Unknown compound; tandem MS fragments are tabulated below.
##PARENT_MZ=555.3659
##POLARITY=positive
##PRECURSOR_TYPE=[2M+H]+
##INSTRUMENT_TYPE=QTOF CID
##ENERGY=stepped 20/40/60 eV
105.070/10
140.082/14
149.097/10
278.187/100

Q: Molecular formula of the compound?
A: C15H23N3O2
Q: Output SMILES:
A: o1nc(C)nc1C1CN(C(=O)CCC2CCCCC2)C1
Q: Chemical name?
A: 3-cyclohexyl-1-[3-(3-methyl-1,2,4-oxadiazol-5-yl)azetidin-1-yl]propan-1-one
